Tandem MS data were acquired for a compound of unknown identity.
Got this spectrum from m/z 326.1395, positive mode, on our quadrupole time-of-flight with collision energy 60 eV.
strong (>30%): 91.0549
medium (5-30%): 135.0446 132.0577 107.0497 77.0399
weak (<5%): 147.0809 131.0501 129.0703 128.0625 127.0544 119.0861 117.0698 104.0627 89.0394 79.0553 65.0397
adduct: [M+H]+
fragments: 135.0446 C8H7O2+; 132.0577 C9H8O+; 131.0501 C9H7O+; 107.0497 C7H7O+; 91.0549 C7H7+; 79.0553 C6H7+; 77.0399 C6H5+
diagnostic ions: 91.0549 = benzyl/tropylium, 77.0399 = phenyl
formula: C19H19NO4
groups: carboxylic acid; amide; benzene ring
smiles: CC(NC(=O)Cc1cccc(C(=O)O)c1)C1COc2ccccc21
